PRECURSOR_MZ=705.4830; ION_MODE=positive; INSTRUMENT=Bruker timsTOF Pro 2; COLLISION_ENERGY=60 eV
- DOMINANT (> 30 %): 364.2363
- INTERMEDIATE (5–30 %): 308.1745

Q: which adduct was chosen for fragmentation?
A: [2M+Na]+
Q: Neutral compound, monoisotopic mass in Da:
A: 341.2467
Q: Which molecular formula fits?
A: C21H31N3O
Q: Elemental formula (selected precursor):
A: C42H62N6NaO2+
Q: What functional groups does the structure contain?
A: amide, benzene ring, pyrazole
Q: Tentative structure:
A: Cc1cccc(C(C)C)c1NC(=O)c1cc(C(C)C)n(C(C)(C)C)n1
